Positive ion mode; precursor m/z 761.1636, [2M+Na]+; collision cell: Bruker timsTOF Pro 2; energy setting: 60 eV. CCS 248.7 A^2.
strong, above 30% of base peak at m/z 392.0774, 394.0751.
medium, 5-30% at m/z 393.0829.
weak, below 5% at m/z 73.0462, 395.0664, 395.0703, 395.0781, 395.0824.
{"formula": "C19H16ClN3O3", "rdbe": "13"}
